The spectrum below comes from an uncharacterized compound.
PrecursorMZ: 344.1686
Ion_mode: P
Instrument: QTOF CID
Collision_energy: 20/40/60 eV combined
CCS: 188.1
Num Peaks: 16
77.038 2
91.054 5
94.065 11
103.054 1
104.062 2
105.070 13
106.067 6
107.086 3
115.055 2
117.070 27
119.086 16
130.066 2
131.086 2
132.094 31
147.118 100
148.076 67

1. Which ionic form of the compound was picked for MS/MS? [M+H]+
2. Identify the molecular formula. C20H25NO2S
3. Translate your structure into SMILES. CC(C)(C)c1ccc(CS(=O)CCC(=O)Nc2ccccc2)cc1
